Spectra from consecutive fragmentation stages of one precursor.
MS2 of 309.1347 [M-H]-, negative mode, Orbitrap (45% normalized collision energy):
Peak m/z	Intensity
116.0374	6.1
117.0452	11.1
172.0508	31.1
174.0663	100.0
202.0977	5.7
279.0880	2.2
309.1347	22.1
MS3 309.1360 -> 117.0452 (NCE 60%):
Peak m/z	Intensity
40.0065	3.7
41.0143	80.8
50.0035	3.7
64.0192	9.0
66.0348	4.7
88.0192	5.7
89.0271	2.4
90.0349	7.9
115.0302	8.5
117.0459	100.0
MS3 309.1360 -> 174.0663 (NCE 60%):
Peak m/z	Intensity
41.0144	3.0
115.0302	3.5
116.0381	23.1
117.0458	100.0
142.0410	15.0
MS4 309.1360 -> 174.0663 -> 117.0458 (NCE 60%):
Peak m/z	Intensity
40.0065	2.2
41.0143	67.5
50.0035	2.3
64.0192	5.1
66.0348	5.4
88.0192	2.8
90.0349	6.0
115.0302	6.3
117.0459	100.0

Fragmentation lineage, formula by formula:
C17H17N4O2- -(C10H12N2O2)-> C7H5N2-
C17H17N4O2- -(C8H9NO)-> C9H8N3O- -(C2H3NO)-> C7H5N2-
Proposed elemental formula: C17H18N4O2
Name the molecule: N-[(2-ETHOXYPYRIDIN-3-YL)METHYL]-N-METHYL-1H-1,3-BENZODIAZOLE-5-CARBOXAMIDE
Connectivity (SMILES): c1nc2ccc(C(=O)N(C)Cc3cccnc3OCC)cc2[nH]1
